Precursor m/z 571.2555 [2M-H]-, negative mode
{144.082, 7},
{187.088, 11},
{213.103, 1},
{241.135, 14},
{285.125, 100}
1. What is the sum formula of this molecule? C16H18N2O3
2. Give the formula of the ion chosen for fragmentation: C32H35N4O6-
3. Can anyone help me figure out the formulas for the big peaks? 285.125 C16H17N2O3-, 241.135 C15H17N2O-, 187.088 C11H11N2O-
4. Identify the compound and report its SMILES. CCn1cc(C(=O)N2CCC(C(=O)O)C2)c2ccccc21
5. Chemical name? 1-(1-ethyl-1H-indole-3-carbonyl)pyrrolidine-3-carboxylic acid
6. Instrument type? Bruker timsTOF Pro 2
7. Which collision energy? stepped 20/40/60 eV
8. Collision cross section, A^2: 229.2
